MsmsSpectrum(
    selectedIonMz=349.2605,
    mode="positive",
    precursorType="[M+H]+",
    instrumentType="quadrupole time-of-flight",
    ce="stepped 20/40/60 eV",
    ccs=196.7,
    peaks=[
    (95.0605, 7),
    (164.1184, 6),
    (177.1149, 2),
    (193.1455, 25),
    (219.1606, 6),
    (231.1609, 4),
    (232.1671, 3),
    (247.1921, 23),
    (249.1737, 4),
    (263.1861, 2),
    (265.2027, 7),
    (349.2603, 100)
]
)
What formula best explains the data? C19H32N4O2. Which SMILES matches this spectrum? C1CC(OC2CCOCC2)CCN1c1cc(C(C)C)nc(N(C)C)n1.
